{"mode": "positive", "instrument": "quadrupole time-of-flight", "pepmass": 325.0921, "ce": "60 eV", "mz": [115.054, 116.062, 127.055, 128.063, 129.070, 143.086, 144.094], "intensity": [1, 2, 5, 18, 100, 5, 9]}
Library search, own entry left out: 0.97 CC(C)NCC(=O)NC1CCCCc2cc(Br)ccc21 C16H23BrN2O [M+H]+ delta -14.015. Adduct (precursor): [M+H]+. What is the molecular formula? C15H21BrN2O. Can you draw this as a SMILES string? CN(C)CC(=O)NC1CCCCc2cc(Br)ccc21. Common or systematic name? N-{2-bromo-6,7,8,9-tetrahydro-5H-benzo[7]annulen-5-yl}-2-(dimethylamino)acetamide.
